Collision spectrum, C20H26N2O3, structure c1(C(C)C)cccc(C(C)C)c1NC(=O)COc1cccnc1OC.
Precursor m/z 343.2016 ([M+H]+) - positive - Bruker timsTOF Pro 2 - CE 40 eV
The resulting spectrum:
**DOMINANT, above 30% of base peak** 126.055 [C6H8NO2+]
**INTERMEDIATE, 5-30%** 111.032 [C5H5NO2+], 134.061, 124.040 [C6H6NO2+], 138.055 [C7H8NO2+], 106.066, 148.113 [C10H14N+]
**MINOR, below 5%** 134.097 [C9H12N+], 176.144 [C12H18N+], 176.108 [C11H14NO+], 108.045 [C6H6NO+], 158.096 [C11H12N+], 78.034 [C5H4N+], 175.136 [C12H17N+], 160.113 [C11H14N+], 190.160 [C13H20N+]
Ion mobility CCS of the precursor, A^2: 185.3
